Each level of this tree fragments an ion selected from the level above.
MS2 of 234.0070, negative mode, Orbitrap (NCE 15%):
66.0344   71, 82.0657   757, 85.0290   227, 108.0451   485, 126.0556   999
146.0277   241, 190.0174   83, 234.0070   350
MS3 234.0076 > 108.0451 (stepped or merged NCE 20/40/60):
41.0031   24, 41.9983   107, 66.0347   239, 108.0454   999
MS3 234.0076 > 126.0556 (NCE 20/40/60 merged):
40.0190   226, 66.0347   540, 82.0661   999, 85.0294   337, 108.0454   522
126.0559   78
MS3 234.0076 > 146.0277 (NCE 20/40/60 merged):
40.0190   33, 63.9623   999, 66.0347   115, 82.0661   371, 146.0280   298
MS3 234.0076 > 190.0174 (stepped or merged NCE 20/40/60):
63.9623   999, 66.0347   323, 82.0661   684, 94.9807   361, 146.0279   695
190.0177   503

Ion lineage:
C7H8NO6S- -(CH2O5S)-> C6H6NO-
C7H8NO6S- -(CO4S)-> C6H8NO2-
C7H8NO6S- -(C2O4)-> C5H8NO2S-
C7H8NO6S- -(CO2)-> C6H8NO4S-
1. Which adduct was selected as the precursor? [M-H]-
2. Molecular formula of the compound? C7H9NO6S
3. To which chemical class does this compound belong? Organic acids and derivatives > Carboxylic acids and derivatives > Amino acids, peptides, and analogues
4. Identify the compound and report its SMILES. OC(=O)C1C2C1S(=O)(=O)CC2(N)C(=O)O
